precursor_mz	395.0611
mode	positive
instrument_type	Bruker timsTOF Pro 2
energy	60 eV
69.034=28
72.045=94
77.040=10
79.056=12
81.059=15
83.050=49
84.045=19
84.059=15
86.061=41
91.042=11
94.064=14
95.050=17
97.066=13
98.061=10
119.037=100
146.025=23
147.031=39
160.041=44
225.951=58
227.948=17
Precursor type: [M+H]+. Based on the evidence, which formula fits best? C17H19BrN2O4. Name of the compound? 3-bromo-4-[2-(3-cyclopropyl-3-hydroxyazetidin-1-yl)-2-oxoethoxy]-5-ethoxybenzonitrile. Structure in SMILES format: C1CC1C1(O)CN(C(=O)COc2c(Br)cc(C#N)cc2OCC)C1.
